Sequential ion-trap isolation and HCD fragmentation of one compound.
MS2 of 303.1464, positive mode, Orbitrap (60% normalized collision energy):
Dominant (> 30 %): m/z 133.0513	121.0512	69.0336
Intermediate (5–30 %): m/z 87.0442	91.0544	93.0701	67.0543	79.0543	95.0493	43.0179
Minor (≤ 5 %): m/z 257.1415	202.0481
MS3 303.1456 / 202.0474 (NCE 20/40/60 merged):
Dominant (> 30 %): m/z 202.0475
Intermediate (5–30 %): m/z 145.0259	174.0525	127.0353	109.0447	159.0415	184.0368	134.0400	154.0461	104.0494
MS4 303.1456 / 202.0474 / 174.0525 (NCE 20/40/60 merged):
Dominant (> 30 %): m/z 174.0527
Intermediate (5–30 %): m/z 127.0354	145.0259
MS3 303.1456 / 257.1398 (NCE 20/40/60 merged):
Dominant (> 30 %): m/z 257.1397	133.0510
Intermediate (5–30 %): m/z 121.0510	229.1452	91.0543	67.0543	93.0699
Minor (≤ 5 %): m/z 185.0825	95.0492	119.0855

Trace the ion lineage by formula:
C15H19N4O3+, minus CH2O2 gives C14H17N4O+
What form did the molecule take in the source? [M+H]+. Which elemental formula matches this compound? C15H18N4O3. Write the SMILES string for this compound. N#Cc1cncnc1N1CCC(C2CCC(C(=O)O)O2)CC1.
